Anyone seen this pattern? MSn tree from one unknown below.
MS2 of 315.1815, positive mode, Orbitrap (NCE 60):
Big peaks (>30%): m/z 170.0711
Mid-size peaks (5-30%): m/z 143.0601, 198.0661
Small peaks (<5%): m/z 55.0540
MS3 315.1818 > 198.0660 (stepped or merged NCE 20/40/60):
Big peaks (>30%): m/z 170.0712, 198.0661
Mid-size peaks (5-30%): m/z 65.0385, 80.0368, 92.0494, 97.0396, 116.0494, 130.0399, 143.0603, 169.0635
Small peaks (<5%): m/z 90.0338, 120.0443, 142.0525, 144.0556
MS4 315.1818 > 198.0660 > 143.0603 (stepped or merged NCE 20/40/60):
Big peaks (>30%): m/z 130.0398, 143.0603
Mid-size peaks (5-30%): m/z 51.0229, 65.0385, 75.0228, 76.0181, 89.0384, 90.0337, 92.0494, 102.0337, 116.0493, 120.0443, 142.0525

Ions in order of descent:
C17H23N4O2+ -(C6H15NO)-> C11H8N3O+ -(C2HNO)-> C9H7N2+
{"adduct": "[M+H]+", "formula": "C17H22N4O2", "smiles": "CCC(C)C(CO)NC(=O)c1cccc(Nc2ncccn2)c1"}
